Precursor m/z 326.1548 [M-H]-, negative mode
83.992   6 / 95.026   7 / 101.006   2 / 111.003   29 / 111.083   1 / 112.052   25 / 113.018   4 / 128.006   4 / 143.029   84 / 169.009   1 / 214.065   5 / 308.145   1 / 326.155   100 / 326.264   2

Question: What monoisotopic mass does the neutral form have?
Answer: 327.1617
Question: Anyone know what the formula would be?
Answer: C15H25N3O3S
Question: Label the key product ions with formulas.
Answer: 214.065 C8H12N3O2S-, 143.029 C5H7N2OS-, 111.003 C4H3N2S-, 95.026 C4H3N2O-, 83.992 C3H2NS-
Question: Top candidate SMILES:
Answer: COCc1csc(NC(=O)N(C)CC2(O)CCCCCC2)n1
Question: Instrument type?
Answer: Bruker timsTOF Pro 2
Question: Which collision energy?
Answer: stepped 20/40/60 eV
Question: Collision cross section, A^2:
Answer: 184.3
